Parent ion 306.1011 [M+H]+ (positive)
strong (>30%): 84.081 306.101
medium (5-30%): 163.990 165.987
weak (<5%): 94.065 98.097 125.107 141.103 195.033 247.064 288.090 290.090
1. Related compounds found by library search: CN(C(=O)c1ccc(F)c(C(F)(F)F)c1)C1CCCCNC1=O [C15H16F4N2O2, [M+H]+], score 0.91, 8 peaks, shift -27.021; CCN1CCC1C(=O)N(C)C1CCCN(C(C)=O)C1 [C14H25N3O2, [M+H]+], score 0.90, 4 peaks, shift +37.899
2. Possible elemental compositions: C8H15F4N5OS (+1.6 ppm), C15H16ClN3O2 (+2.4 ppm), C8H18F3N5S2 (-5.7 ppm), C10H16FN5O3S (-6.4 ppm); 49 CHNOPSFCl formulas within 10 ppm
3. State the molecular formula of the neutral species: C15H16ClN3O2
4. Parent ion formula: C15H17ClN3O2+
5. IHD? 9
6. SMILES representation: CN(C(=O)c1cc(C#N)ccc1Cl)C1CCCCNC1=O
7. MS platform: Bruker timsTOF Pro 2
8. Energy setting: 20 eV
9. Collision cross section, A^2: 170.7
